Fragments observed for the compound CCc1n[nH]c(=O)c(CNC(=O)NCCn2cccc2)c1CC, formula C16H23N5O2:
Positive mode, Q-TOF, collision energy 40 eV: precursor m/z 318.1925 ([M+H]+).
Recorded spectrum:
(82.0653, 3) = C5H8N+, (94.0656, 6) = C6H8N+, (109.0762, 4) = C6H9N2+, (110.0604, 3), (111.0922, 4) = C6H11N2+, (137.0709, 2) = C7H9N2O+, (137.1078, 40) = C8H13N2+, (165.1026, 100) = C9H13N2O+, (208.1090, 7) = C10H14N3O2+
Collision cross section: 171.1
